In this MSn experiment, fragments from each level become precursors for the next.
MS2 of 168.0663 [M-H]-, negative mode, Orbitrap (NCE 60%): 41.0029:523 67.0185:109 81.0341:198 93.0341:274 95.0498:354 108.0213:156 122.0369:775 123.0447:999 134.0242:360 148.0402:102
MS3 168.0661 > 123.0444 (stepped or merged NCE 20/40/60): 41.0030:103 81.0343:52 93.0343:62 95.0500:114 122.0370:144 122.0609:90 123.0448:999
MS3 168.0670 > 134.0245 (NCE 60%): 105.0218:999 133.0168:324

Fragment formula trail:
C8H10NO3- -(CH3NO)-> C7H7O2-
C8H10NO3- -(CH6O)-> C7H4NO2-
formula	C8H11NO3
class	Phenols / Benzenediols
np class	Alkaloids; Tyrosine alkaloids; Phenylethylamines
name	norepinephrine
smiles	NCC(O)c1ccc(O)c(O)c1
reported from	Vicia faba, Portulaca oleracea, among others
